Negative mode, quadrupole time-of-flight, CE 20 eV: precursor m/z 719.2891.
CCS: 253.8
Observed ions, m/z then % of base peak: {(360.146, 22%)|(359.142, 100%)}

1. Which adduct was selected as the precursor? [2M-H]-
2. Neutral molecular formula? C19H21FN2O4
